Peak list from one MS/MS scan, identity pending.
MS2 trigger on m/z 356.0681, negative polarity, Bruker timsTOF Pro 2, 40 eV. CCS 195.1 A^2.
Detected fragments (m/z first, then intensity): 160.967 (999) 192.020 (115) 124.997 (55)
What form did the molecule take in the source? [M-H]-. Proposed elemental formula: C14H17Cl2N5O2. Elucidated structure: n1[nH]c(=O)n(C)c1C1CC(O)C(CNc2ncc(Cl)cc2Cl)C1.
